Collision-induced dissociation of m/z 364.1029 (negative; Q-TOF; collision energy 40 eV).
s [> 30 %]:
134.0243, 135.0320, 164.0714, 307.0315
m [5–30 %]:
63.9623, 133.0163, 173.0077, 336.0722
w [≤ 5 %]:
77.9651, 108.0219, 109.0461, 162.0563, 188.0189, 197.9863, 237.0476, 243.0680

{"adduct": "[M-H]-", "formula": "C18H20FNO4S", "smiles": "CCOc1ccc2c(c1)C(NS(=O)(=O)Cc1ccc(F)cc1)CCO2"}
